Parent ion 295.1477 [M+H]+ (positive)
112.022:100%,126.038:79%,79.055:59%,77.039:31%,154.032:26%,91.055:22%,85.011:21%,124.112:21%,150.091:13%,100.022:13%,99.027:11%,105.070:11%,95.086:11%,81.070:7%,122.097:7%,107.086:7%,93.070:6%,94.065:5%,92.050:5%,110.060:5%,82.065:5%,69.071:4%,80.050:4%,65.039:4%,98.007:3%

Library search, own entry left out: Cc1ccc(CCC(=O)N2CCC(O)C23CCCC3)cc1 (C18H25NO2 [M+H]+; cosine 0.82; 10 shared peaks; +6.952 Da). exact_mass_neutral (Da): 294.1402. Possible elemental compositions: C15H22N2O2S (+0.8 ppm), C23H18 (-1.5 ppm), C13H24FO4P (+2.7 ppm), C13H21F3N2S (+9.1 ppm), C17H20F2O2 (-9.2 ppm); 26 CHNOPSFCl formulas within 10 ppm. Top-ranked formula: C15H22N2O2S. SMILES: C1CCC2(C1)C(O)CCN2C(=O)CCc1scnc1C. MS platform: Bruker timsTOF Pro 2. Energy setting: 60 eV. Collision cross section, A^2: 173.7.
